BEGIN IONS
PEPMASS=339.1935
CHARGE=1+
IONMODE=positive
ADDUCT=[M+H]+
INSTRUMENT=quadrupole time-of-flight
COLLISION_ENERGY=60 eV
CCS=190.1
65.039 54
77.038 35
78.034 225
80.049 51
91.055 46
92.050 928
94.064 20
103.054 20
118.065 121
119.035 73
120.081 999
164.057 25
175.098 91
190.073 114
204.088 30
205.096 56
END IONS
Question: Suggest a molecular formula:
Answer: C18H22N6O
Question: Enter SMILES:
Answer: CCC(NC(=O)c1cc(C(C)(C)C)n2ncnc2n1)c1ccccn1
